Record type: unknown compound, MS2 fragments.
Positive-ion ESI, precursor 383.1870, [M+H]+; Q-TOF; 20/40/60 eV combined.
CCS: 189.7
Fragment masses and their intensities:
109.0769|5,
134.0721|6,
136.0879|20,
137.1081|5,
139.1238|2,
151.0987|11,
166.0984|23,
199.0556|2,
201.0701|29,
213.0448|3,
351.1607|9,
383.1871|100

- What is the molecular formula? C16H26N6O3S
- Annotated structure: CCc1nn(C)c(CC)c1S(=O)(=O)NC1CCCn2nc(COC)nc21
